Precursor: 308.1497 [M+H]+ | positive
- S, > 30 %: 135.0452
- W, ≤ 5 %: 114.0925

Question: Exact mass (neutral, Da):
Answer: 307.1420
Question: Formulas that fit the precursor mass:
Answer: C9H21N7O3S (-0.8 ppm), C16H21NO5 (+1.5 ppm), C9H19ClFN9 (-3.8 ppm), C16H22ClN3O (-8.8 ppm); 24 CHNOPSFCl formulas within 10 ppm
Question: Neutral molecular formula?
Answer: C16H21NO5
Question: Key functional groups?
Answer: carboxylic acid; amide; methoxy; benzene ring
Question: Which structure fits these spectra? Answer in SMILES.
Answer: COc1ccc(C(=O)N(CCC(=O)O)C2CCOCC2)cc1
Question: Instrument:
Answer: Bruker timsTOF Pro 2
Question: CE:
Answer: 20 eV
Question: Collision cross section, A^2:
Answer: 170.5
